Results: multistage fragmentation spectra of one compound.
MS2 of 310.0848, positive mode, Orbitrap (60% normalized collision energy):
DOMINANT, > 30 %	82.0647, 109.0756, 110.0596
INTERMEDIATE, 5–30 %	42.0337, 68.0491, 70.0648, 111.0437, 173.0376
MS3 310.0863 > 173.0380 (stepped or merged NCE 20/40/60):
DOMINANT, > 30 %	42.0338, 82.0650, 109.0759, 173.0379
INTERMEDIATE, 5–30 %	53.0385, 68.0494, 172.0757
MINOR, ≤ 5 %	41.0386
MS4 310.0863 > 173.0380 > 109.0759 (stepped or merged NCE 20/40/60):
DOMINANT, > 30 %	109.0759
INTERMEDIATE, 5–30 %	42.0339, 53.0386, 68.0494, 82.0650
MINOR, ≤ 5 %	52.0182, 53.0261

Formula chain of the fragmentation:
C13H16N3O4S+ -(C7H7NO2)-> C6H9N2O2S+ -(O2S)-> C6H9N2+
Question: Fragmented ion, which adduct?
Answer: [M+H]+
Question: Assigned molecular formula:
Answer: C13H15N3O4S
Question: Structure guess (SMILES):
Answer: O=C(CC1=C(C)NS(=O)(=O)N=C1C)Nc1cccc(O)c1
